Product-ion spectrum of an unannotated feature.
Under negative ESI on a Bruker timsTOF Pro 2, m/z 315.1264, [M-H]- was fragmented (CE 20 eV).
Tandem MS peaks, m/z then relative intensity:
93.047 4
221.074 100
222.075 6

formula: C16H17FN4O2
name: 2-[(4-fluorophenyl)methyl]-3-{[(pyridin-4-yl)carbamoyl]amino}propanamide
smiles: c1(F)ccc(CC(CNC(=O)Nc2ccncc2)C(N)=O)cc1
